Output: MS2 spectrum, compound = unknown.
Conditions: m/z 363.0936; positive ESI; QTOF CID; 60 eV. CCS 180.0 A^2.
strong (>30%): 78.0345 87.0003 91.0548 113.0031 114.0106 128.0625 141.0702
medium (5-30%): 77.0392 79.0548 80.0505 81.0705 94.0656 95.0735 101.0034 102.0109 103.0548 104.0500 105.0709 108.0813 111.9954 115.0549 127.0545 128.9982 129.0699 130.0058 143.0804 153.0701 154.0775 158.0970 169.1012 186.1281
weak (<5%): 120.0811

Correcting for [M+H]+, the parent compound comes out at 363.0936 - 1.0073 = 362.0863 Da.
130 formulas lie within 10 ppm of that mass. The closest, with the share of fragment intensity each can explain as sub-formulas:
C13H16F2N4O4S +0.8 ppm, 100%
C18H19ClN2O2S +2.1 ppm, 100%
C16H18N4O2S2 -2.2 ppm, 100%
Both C18H19ClN2O2S and C16H18N4O2S2 annotate the same product ions, yet the formula is C18H19ClN2O2S (+2.1 ppm, RDBE 10).
Explained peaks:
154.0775 C12H10+, loss of C6H10ClN2O2S
141.0702 C11H9+, loss of C7H11ClN2O2S
129.0699 C10H9+, loss of C8H11ClN2O2S
128.0625 C10H8+, loss of C8H12ClN2O2S
114.0106 C5H5ClN+, loss of C13H15NO2S
91.0548 C7H7+, loss of C11H13ClN2O2S; benzyl/tropylium
78.0345 C5H4N+, loss of C13H16ClNO2S
Fragmentation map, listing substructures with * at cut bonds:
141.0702 *C(c1ccccc1)C1(*)CCC1
114.0106 *c1cncc(Cl)c1
91.0548 *C(*)c1ccccc1
78.0345 *c1cncc(*)c1
The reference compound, O=S(=O)(c1cncc(Cl)c1)N1CC(c2ccccc2)C2(CCC2)C1, has the formula C18H19ClN2O2S.
